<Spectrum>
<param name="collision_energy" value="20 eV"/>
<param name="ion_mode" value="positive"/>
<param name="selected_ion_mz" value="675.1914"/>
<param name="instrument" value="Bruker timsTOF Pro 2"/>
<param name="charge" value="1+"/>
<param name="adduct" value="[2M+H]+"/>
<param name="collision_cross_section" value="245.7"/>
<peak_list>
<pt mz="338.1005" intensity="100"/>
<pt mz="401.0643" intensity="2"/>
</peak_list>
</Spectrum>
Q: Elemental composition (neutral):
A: C17H14F3NO3
